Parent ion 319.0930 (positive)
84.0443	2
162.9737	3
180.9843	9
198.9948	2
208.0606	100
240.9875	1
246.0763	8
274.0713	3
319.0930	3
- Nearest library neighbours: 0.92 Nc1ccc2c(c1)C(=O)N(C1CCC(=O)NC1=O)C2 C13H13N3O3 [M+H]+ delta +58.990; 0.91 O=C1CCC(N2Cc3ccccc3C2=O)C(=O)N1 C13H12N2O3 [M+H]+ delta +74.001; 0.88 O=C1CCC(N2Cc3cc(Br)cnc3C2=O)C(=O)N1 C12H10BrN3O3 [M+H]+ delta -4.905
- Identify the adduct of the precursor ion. [M+H]+
- Calculate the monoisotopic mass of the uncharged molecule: 318.0852
- Determine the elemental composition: C15H14N2O6
- Rings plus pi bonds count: 10
- Groups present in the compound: carboxylic acid, lactam, imide, benzene ring
- Identify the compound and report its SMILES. O=C(O)COc1cccc2c1CN(C1CCC(=O)NC1=O)C2=O
- MS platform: Orbitrap ID-X
- Energy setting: NCE 20%
